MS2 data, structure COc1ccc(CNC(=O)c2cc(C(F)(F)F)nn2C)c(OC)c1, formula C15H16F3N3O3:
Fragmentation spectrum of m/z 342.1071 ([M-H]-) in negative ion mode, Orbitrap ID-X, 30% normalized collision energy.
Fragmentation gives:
mz,intensity
64.006,4
68.995,18
79.030,44
129.026,5
149.033,100
193.022,5
